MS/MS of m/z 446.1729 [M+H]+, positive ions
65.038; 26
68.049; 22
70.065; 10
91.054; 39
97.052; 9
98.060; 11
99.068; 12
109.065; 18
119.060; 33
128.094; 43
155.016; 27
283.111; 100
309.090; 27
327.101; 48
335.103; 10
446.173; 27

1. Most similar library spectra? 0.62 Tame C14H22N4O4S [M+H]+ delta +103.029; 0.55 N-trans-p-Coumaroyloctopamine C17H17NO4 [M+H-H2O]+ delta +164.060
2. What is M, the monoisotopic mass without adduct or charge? 445.1671
3. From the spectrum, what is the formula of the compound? C22H27N3O5S
4. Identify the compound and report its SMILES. CCOc1ccccc1NC(=O)N1CC2CN(S(=O)(=O)c3ccc(C)cc3)CC(C1)O2
5. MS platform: Orbitrap ID-X, MSn scans merged into one pseudo-MS2
6. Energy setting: stepped or merged NCE 20/30/40/45/60
